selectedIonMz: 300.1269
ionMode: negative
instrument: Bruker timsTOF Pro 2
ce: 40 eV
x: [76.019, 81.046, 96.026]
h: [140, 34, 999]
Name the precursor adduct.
[M-H]-
Neutral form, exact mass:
301.1339
Which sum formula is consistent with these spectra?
C15H16FN5O
MS2 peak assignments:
96.026 C5H3FN-, 76.019 C5H2N-
Functional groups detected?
amide; pyridine; aryl fluoride
SMILES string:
O=C(NCc1nnc(C2CC2)n1C1CC1)c1ccncc1F
